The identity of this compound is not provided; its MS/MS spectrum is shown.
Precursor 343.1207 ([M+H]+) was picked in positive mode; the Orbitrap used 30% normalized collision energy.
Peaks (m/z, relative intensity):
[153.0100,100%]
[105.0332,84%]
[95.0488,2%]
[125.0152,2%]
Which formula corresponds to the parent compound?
C19H19ClN2O2
What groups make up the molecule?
amide; benzene ring; piperazine; aryl chloride
Give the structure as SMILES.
c1cccc(C(=O)N2CCN(C(=O)c3cc(Cl)ccc3C)CC2)c1
